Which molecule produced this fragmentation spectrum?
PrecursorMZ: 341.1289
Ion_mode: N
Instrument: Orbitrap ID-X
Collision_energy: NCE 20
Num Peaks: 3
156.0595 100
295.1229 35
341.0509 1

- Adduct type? [M+HCOO]-
- Monoisotopic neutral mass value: 296.1307
- Composition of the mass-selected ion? C14H21N4O4S-
- Interpreted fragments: 295.1229 C13H19N4O2S-, 156.0595 C6H10N3S-
- Composition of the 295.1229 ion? C13H19N4O2S-
- Parent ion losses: CH2O2 (formic acid from the adduct) to 295.1229
- What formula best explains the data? C13H20N4O2S
- Calc. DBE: 6
- Functional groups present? alcohol; urea
- Putative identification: 3-(3-tert-butyl-1,2,4-thiadiazol-5-yl)-1-[(1S,4R)-4-(hydroxymethyl)cyclopent-2-en-1-yl]urea
- SMILES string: c1(NC(=O)NC2C=CC(CO)C2)nc(C(C)(C)C)ns1
